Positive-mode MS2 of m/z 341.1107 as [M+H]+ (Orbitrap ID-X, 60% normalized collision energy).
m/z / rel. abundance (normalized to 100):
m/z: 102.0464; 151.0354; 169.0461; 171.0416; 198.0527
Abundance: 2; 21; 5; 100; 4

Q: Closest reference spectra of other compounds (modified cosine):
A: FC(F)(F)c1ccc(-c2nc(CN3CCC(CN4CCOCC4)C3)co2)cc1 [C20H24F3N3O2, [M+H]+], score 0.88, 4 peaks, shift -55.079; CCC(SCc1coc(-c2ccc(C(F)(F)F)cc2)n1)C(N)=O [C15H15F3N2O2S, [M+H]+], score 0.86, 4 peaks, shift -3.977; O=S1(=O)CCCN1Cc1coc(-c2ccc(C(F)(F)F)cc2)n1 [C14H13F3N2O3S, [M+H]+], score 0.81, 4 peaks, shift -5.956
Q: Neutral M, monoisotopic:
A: 340.1035
Q: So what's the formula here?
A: C16H15F3N2O3
Q: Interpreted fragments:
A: 198.0527 C10H7F3N+
Q: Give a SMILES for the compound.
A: O=C(O)C1CCCN1Cc1coc(-c2ccccc2C(F)(F)F)n1
